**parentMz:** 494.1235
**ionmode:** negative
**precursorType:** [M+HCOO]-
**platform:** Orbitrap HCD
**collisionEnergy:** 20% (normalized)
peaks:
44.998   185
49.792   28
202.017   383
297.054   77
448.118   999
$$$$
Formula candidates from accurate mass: C14H30ClFN5O2PS2 (+0.4 ppm), C20H23N3O7S (-0.8 ppm), C14H22F3N3O10 (-1.0 ppm), C13H23N9O5S2 (-2.4 ppm); 130 CHNOPSFCl formulas within 5 ppm. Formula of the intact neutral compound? C20H23N3O7S. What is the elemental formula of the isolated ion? C21H24N3O9S-. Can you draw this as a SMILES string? COC(=O)c1cc(S(=O)(=O)N2CCCC2C(=O)Nc2ccc3c(c2)OCCO3)cn1C.
